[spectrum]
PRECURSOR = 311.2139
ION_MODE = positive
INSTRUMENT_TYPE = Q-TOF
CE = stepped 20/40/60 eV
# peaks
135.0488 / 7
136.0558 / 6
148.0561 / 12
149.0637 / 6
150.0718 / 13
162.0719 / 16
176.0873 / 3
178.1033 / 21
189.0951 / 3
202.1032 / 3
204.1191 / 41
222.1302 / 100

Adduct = [M+H]+
Candidate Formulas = C17H27FN2O2 (+3.1 ppm), C14H31FN2O2S (-7.7 ppm), C10H24F2N8O (+8.1 ppm); 16 CHNOPSFCl formulas within 10 ppm
Formula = C17H27FN2O2
Groups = alcohol; secondary amine; aniline nitrogen; benzene ring; piperidine; aryl fluoride
Smiles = N(C(CC)CO)C(C)c1cc(F)ccc1N1CCC(O)CC1
